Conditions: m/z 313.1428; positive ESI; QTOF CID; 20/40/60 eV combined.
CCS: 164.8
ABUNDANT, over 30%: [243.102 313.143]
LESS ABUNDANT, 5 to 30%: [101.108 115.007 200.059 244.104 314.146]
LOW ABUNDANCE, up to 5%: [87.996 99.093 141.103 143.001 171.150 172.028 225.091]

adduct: [M+H]+
neutral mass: 312.1353
precursor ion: C14H22ClN4O2+
fragments: 243.102 C10H16ClN4O+; 200.059 C8H11ClN3O+; 172.028 C6H7ClN3O+; 115.007 C4H4ClN2+; 101.108 C5H13N2+
formula: C14H21ClN4O2
rdbe: 6
groups: amide, pyrazole, aryl chloride
smiles: CC(C)C(=O)N1CCCN(C(=O)Cn2cc(Cl)cn2)CC1
